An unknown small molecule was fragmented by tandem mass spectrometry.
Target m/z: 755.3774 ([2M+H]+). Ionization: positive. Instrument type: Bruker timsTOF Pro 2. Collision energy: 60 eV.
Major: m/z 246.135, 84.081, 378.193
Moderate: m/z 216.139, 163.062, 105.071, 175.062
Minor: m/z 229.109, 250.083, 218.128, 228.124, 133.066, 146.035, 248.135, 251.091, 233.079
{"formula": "C21H23N5O2", "smiles": "O=C(NC1CCN(C(=O)CCc2ccccc2)CC1)c1cccc2nn[nH]c12"}
